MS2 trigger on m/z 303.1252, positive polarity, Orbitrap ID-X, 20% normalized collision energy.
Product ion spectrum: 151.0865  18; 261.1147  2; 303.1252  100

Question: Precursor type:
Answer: [M+H]+
Question: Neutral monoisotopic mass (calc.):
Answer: 302.1179
Question: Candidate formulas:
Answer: C15H15FN4O2 (+0.1 ppm), C8H23N4O4PS (+0.5 ppm), C8H15FN10S (-2.2 ppm); 19 CHNOPSFCl formulas within 5 ppm
Question: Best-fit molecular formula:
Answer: C15H15FN4O2
Question: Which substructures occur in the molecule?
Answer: benzene ring, piperidine, aryl fluoride
Question: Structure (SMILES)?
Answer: Cc1nnc(C2CCCN(c3nc4ccc(F)cc4o3)C2)o1
